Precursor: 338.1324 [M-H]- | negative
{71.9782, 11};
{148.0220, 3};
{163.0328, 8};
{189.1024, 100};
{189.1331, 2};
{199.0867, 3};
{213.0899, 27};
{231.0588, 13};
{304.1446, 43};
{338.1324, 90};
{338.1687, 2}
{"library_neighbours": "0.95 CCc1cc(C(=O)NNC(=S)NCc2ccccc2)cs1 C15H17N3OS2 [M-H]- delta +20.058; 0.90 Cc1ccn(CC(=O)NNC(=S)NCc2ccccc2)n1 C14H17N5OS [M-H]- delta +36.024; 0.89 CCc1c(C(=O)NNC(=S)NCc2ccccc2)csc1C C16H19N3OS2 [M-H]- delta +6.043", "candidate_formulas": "C21H22ClNO (+2.0 ppm), C19H21N3OS (-2.5 ppm), C12H23F5NO2P (+3.0 ppm), C13H26ClN3O3S (+3.9 ppm); 27 CHNOPSFCl formulas within 5 ppm", "formula": "C19H21N3OS", "fragments": "231.0588 C12H11N2OS-, 189.1024 C11H13N2O-, 163.0328 C8H7N2S-, 148.0220 C8H6NS-, 71.9782 CN2S-", "groups": "amide, benzene ring", "smiles": "Cc1ccc(C2CC2C(=O)NNC(=S)NCc2ccccc2)cc1", "instrument": "Orbitrap ID-X", "collision_energy": "20% (normalized)"}
